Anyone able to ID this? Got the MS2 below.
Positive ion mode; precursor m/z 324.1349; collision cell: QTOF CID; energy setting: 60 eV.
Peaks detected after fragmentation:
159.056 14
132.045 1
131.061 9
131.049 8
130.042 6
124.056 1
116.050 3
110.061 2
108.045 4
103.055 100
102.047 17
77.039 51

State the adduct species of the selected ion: [M+H]+
Theoretical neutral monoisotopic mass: 323.1270
Best-matching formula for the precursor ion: C18H18N3O3+
Can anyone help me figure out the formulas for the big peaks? 159.056 C9H7N2O+, 131.061 C8H7N2+, 103.055 C8H7+, 102.047 C8H6+, 77.039 C6H5+
Any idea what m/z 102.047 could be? C8H6+
Neutral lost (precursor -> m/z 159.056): C9H11NO2
Substructure-indicative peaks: 77.039 = phenyl
Which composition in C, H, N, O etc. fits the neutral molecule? C18H17N3O3
Degrees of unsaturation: 12
Which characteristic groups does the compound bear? amide, benzene ring
Write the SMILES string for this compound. CCOc1ccc(NC(=O)Cc2n[nH]c(=O)c3ccccc23)cc1
